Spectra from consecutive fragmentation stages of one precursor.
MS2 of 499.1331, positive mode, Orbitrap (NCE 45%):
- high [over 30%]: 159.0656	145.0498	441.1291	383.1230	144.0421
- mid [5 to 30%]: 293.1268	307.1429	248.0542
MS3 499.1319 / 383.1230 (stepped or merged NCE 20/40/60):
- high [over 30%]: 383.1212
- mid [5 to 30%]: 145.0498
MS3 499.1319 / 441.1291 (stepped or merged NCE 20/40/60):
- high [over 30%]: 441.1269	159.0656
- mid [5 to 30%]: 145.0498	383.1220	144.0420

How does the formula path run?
C22H24N2NaO10+, minus C2H5NaO4 gives C20H19N2O6+
C22H24N2NaO10+, minus H3NaO2 gives C22H21N2O8+
adduct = [M+Na]+
formula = C22H24N2O10
name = BAPTA
smiles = O=C(O)CN(CC(=O)O)c1ccccc1OCCOc1ccccc1N(CC(=O)O)CC(=O)O
